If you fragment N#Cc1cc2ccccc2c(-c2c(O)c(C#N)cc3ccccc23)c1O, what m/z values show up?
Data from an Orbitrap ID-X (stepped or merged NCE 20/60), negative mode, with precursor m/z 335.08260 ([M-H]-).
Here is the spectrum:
Abundant, 30-100% at m/z 335.08250.
Less abundant, 5-30% at m/z 65.99809, 316.06423, 317.07201.
Low abundance, 0-5% at m/z 280.07660, 308.07166.
